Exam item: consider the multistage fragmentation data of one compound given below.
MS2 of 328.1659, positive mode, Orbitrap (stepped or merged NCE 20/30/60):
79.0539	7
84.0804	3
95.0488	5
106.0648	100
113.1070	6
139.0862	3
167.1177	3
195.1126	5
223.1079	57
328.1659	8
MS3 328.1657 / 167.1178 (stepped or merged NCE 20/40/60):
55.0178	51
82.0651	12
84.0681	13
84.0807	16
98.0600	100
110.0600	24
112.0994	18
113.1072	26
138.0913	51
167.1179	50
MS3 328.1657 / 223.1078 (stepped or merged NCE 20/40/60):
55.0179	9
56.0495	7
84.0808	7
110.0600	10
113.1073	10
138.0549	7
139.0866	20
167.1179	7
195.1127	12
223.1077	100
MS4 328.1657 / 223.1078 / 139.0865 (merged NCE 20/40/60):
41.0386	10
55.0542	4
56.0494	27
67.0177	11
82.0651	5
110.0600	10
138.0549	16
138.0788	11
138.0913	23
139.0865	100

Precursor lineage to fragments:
C18H22N3O3+, minus C9H7NO2 gives C9H15N2O+
C18H22N3O3+, minus C7H7N gives C11H15N2O3+, minus C4H4O2 gives C7H11N2O+
Q: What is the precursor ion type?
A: [M+H]+
Q: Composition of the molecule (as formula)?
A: C18H21N3O3
Q: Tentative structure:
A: C1(=O)CC(C(=O)N2CCN(C3CC3)C(=O)C2)CN1c1ccccc1
